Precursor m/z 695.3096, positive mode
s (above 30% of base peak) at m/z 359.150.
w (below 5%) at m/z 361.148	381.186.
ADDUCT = [2M+Na]+
FORMULA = C18H25ClN2O2
INSTRUMENT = Bruker timsTOF Pro 2
COLLISION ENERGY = 20 eV
CCS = 267.9
